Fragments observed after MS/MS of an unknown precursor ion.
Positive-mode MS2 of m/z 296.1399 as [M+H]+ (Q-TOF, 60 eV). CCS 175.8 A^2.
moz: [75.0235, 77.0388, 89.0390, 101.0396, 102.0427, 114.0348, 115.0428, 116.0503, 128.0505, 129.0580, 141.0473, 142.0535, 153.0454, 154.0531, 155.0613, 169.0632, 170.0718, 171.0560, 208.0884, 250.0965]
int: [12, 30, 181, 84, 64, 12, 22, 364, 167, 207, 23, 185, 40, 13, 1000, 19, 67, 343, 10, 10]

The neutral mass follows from [M+H]+ as 296.1399 - 1.0073 = 295.1326 Da.
10 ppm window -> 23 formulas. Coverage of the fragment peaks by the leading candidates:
C10H17N9S -0.5 ppm, 95%
C8H19FN7O2P +1.5 ppm, 76%
C17H17N3O2 +1.9 ppm, 99%
C10H14FN9O +7.1 ppm, 99%
Equal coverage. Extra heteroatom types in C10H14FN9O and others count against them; C17H17N3O2 stands (+1.9 ppm, RDBE 11).
Fragments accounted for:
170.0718 C10H8N3+, loss of C7H10O2
129.0580 C9H7N+, loss of C8H11N2O2
128.0505 C9H6N+, loss of C8H12N2O2
77.0388 C6H5+, loss of C11H13N3O2; phenyl
Here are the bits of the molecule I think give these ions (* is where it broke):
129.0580 *c1cccc2ncccc12
128.0505 *c1cccc2ncccc12
Record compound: 5-{5-[1-(ethoxymethyl)cyclopropyl]-1,2,4-oxadiazol-3-yl}quinoline [C17H17N3O2] CCOCC1(c2nc(-c3cccc4ncccc34)no2)CC1
